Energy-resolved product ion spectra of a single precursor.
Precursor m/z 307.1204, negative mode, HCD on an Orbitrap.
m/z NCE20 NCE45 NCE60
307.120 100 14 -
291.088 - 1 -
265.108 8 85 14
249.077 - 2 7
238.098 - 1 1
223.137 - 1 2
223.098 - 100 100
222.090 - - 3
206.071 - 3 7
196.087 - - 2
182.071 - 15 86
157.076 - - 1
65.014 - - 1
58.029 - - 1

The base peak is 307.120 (C17H15N4O2-) when the collision energy is low and 223.098 (C13H11N4-) when it is high.
{"adduct": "[M-H]-", "fragments": "265.108 C15H13N4O-, 223.098 C13H11N4-", "formula": "C17H16N4O2", "smiles": "CC(=O)Nc1cc(NC(C)=O)cc(-c2nc3ccccc3[nH]2)c1"}
